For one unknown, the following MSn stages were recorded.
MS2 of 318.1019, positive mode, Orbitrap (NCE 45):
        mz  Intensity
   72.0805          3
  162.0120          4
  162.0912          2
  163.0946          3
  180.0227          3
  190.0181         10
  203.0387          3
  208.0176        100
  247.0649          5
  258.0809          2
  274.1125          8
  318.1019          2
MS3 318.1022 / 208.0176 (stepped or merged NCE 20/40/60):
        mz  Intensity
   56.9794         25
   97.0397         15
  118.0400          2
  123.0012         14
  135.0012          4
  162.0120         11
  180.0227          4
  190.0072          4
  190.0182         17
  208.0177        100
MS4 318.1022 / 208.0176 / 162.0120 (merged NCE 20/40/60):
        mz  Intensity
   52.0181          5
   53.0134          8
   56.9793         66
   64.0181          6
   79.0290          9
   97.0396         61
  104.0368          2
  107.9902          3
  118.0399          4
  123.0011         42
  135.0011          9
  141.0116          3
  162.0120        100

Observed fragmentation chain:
C14H16N5O2S+, minus C6H10N2 gives C8H6N3O2S+, minus CH2O2 gives C7H4N3S+
Adduct: [M+H]+
Formula: C14H15N5O2S
Smiles: c1ccnc(-c2nc(C(=O)N3CC(=O)N(C)C(C)C3)cs2)n1
